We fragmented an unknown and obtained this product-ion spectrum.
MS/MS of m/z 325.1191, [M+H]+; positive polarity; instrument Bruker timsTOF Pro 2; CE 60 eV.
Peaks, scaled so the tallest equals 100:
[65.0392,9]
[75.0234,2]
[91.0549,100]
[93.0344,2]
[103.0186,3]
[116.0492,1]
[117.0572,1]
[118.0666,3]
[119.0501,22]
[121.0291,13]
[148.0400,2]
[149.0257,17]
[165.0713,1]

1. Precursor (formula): C18H17N2O4+
2. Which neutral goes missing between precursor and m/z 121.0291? C11H12N2O2
3. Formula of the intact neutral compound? C18H16N2O4
4. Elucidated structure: Cc1ccccc1-c1nnc(-c2ccc(C(=O)OCCO)cc2)o1
